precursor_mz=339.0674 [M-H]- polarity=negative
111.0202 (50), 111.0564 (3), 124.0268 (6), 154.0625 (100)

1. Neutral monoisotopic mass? 340.0738
2. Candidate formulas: C14H14ClFN4O3 (+2.4 ppm), C10H7F3N10O (-2.8 ppm), C10H19ClF2O8 (+3.0 ppm), C17H18F2OS2 (-6.0 ppm), C11H20ClF3O4S (+7.0 ppm); 113 CHNOPSFCl formulas within 10 ppm
3. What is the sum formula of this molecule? C14H14ClFN4O3
4. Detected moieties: imide, urea, benzene ring, pyrrolidine, aryl fluoride, aryl chloride
5. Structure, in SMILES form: O=C1NC(=O)C2(CCN(C(=O)NCc3c(F)cccc3Cl)C2)N1
6. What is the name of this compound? N-[(2-chloro-6-fluorophenyl)methyl]-2,4-dioxo-1,3,7-triazaspiro[4.4]nonane-7-carboxamide
7. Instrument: Bruker timsTOF Pro 2
8. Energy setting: 60 eV
